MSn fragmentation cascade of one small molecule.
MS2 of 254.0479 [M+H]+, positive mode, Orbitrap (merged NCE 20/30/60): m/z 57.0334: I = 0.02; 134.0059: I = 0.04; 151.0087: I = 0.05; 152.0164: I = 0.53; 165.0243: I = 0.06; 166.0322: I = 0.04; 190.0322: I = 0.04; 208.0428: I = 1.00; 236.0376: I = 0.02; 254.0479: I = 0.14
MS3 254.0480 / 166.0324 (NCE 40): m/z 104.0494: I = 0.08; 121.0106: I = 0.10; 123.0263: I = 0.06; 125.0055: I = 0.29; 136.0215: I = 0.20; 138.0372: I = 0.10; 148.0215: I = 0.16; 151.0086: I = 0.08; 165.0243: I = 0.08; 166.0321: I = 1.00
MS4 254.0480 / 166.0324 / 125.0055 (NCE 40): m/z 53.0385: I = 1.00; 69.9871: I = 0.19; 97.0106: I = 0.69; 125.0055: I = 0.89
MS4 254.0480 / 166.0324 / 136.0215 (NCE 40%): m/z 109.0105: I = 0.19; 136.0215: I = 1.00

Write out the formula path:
C11H12NO4S+, minus C3H4O3 gives C8H8NOS+, minus C2H3N gives C6H5OS+
C11H12NO4S+, minus C3H4O3 gives C8H8NOS+, minus CH2O gives C7H6NS+
FORMULA	C11H11NO4S
SMILES	CC(O)(Cn1ccc2sccc2c1=O)C(=O)O
